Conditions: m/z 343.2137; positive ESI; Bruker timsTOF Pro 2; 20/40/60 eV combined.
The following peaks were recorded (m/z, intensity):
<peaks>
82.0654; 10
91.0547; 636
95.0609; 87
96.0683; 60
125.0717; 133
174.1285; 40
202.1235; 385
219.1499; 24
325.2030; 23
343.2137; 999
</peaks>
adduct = [M+H]+
neutral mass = 342.2056
formula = C19H26N4O2
fragments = 202.1235 C13H16NO+; 125.0717 C6H9N2O+; 96.0683 C5H8N2+; 95.0609 C5H7N2+; 91.0547 C7H7+
groups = amide, alcohol, tertiary amine, benzene ring, piperidine, pyrazole
smiles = Cn1nccc1C(CO)NC(=O)C1CCN(Cc2ccccc2)CC1
